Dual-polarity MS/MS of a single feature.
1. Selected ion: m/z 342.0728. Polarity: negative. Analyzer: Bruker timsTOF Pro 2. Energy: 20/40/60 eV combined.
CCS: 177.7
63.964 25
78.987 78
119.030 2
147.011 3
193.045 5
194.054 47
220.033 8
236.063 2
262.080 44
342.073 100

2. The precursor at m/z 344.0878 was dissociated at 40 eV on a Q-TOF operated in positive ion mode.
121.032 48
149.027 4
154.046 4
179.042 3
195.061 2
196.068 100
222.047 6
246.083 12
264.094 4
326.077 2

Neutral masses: 343.0801 from 342.0728 as [M-H]-; 343.0805 from 344.0878 as [M+H]+.
Candidate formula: C14H15F2N3O3S. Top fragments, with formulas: from the [M-H]- precursor, 262.080 C13H10F2N3O-; 220.033 C10H4F2N3O-; 194.054 C9H6F2N3-; 78.987 CH3O2S-; 63.964 O2S-. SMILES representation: C(=O)(CCCS(C)(=O)=O)Nc1cc(-c2cccc(F)c2F)n[nH]1. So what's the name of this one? N-[3-(2,3-difluorophenyl)-1H-pyrazol-5-yl]-4-methanesulfonylbutanamide.
